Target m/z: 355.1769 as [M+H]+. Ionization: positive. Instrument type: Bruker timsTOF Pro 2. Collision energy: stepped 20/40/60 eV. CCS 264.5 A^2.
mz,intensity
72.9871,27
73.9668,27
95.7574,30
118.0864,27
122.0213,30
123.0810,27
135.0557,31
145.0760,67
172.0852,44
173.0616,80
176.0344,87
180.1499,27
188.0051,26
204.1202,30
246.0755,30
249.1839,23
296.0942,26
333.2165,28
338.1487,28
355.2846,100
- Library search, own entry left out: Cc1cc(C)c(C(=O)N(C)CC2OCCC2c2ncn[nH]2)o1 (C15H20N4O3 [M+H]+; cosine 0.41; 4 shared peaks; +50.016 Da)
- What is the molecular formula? C19H22N4O3
- Which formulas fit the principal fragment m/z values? 338.1487 C19H20N3O3+; 173.0616 C11H9O2+; 135.0557 C7H7N2O+
- Top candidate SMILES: c1cc(CC)cc2c(C(=O)N3CCN(C)C(c4nc(C)no4)C3)coc12
